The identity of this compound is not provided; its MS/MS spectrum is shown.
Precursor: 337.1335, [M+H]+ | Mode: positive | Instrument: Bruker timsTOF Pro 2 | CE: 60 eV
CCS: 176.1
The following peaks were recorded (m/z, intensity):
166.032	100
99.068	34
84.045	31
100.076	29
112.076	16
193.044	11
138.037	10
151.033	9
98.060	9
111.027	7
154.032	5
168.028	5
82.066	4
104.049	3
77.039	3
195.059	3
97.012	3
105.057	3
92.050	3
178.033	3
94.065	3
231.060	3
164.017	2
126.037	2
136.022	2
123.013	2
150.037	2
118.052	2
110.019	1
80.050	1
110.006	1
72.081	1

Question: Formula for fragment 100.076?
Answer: C5H10NO+
Question: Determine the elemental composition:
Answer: C15H20N4O3S
Question: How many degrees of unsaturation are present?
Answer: 8
Question: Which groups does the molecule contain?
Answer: amide, tertiary amine, morpholine, thiophene, pyrimidine
Question: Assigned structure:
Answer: Cc1sc2nc(CN3CCOC(C)C3C(N)=O)[nH]c(=O)c2c1C
